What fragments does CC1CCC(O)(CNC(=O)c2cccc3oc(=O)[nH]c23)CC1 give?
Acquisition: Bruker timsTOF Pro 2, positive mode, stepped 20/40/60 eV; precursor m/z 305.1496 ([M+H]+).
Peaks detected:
78.0337 : 2; 106.0289 : 22; 109.1016 : 22; 118.0281 : 3; 126.1280 : 4; 134.0244 : 8; 161.0344 : 2; 162.0193 : 100; 179.0451 : 40; 191.0465 : 4; 287.1387 : 52
CCS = 171.8
